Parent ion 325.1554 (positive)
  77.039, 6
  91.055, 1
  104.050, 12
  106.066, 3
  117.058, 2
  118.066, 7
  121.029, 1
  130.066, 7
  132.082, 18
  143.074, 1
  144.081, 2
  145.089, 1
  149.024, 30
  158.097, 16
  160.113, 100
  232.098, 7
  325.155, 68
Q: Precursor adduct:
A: [M+H]+
Q: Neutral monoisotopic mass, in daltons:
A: 324.1474
Q: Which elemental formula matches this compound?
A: C19H20N2O3
Q: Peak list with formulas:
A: 160.113 C11H14N+; 158.097 C11H12N+; 149.024 C8H5O3+; 132.082 C9H10N+; 104.050 C7H6N+
Q: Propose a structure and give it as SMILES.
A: c1(N2CCCC(NC(=O)c3cccc4c3OCO4)C2)ccccc1
Q: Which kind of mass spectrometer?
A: Bruker timsTOF Pro 2
Q: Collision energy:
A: stepped 20/40/60 eV
Q: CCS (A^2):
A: 182.3
